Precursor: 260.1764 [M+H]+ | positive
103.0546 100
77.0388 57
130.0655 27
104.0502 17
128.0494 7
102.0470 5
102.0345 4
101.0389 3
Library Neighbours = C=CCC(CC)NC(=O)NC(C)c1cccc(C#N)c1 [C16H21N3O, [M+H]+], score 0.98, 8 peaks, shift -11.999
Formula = C15H21N3O
Fragments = 130.0655 C9H8N+; 128.0494 C9H6N+; 104.0502 C7H6N+; 103.0546 C8H7+; 77.0388 C6H5+
Smiles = CCC(C)(C)NC(=O)NC(C)c1cccc(C#N)c1
Instrument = Bruker timsTOF Pro 2
Collision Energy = 60 eV
Ccs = 164.7
